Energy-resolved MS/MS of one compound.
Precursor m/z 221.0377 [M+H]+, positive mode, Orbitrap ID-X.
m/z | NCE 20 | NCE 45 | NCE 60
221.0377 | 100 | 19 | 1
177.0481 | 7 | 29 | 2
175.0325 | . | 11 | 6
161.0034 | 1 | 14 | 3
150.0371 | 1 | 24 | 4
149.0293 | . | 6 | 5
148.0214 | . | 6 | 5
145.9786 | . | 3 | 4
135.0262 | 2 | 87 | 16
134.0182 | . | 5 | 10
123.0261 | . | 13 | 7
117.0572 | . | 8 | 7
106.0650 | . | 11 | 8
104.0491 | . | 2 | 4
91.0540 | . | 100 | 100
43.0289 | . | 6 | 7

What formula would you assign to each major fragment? 177.0481 C9H9N2S+, 175.0325 C9H7N2S+. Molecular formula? C10H8N2O2S. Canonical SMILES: c1(N)nc(-c2ccc(C(=O)O)cc2)cs1.
